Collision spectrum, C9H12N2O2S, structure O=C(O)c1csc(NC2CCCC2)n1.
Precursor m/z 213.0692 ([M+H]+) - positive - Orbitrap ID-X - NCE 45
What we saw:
#MZ | int | assignment
213.0692 | 100 | C9H13N2O2S+
69.0695 | 91 | C5H9+
145.0063 | 77 | C4H5N2O2S+
99.0008 | 47 | C3H3N2S+
71.9899 | 37 | 
126.9957 | 33 | C4H3N2OS+
41.0384 | 9 | C3H5+
44.9791 | 6 | 
195.0588 | 4 | C9H11N2OS+
55.0288 | 4 | 
167.0637 | 3 | C8H11N2S+
90.0004 | 3 | 
